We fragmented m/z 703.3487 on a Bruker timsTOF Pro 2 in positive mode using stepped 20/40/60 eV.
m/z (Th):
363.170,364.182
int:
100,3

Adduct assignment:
[2M+Na]+
Neutral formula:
C20H24N2O3
